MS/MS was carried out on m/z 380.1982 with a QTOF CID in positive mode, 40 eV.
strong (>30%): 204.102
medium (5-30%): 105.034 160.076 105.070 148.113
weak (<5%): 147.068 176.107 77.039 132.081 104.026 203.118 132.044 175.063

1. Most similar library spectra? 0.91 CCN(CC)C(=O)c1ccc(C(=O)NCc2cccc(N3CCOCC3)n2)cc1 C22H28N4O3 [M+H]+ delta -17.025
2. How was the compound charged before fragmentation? [M+H]+
3. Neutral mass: 379.1896
4. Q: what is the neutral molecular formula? C22H25N3O3
5. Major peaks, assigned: 204.102 C12H14NO2+, 160.076 C10H10NO+, 105.034 C7H5O+
6. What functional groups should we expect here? amide; lactam; benzene ring
7. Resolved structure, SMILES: CCN(CC)C(=O)c1ccc(C(=O)NC2CCN(c3ccccc3)C2=O)cc1
